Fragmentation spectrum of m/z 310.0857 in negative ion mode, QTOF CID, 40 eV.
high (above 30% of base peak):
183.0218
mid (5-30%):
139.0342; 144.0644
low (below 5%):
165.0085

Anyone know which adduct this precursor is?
[M-H]-
Formulas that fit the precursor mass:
C15H18ClNO4 (+1.7 ppm), C14H18NO5P (+2.3 ppm), C11H19F2N3OS2 (-2.5 ppm), C11H16F3N3O2S (+4.6 ppm), C16H13N3O4 (+7.6 ppm); 50 CHNOPSFCl formulas within 10 ppm
Assigned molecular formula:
C15H18ClNO4
Best-matching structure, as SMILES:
O1CCN(C(=O)CCc2ccc(Cl)cc2)CC1CC(=O)O
